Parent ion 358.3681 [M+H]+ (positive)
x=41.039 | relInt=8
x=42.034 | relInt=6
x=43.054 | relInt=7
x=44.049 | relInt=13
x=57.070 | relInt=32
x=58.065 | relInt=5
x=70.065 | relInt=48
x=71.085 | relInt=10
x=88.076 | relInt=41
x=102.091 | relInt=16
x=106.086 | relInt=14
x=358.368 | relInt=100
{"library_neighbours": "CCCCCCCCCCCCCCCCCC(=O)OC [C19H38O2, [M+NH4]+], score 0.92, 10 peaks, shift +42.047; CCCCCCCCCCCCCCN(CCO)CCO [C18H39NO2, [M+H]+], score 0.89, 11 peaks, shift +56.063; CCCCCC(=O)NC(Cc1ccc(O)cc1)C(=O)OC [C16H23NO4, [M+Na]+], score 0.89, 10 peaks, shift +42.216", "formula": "C22H47NO2", "fragments": "106.086 C4H12NO2+, 102.091 C5H12NO+, 88.076 C4H10NO+, 70.065 C4H8N+, 57.070 C4H9+", "diagnostic_ions": "57.070 = butyl cation", "class": "Organonitrogen compounds / Amines", "groups": "alcohol, tertiary amine, long alkyl chain", "name": "Stearyldiethanolamine", "smiles": "C(O)CN(CCO)CCCCCCCCCCCCCCCCCC", "instrument": "Orbitrap ID-X, MSn scans merged into one pseudo-MS2", "collision_energy": "merged NCE 20/40/60"}
